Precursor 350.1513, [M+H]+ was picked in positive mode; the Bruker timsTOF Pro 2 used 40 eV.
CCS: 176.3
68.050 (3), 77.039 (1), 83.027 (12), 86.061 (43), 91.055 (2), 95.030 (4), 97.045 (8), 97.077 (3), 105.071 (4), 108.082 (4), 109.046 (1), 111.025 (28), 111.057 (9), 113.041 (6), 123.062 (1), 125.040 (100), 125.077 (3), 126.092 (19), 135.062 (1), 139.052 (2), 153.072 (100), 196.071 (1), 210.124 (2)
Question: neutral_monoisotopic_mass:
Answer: 349.1438
Question: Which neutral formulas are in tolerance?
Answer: C17H20FN3O4 (+0.7 ppm), C18H24NO4P (-0.8 ppm), C15H20ClN7O (+6.4 ppm), C10H23N9OS2 (-7.7 ppm), C20H22ClF2N (+9.0 ppm); 61 CHNOPSFCl formulas within 10 ppm
Question: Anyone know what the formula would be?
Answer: C17H20FN3O4
Question: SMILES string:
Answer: CCC(Oc1ccccc1F)C(=O)N1CC(O)CC1c1nc(C)no1
Question: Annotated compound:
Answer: 2-(2-fluorophenoxy)-1-[(2R,4R)-4-hydroxy-2-(3-methyl-1,2,4-oxadiazol-5-yl)pyrrolidin-1-yl]butan-1-one
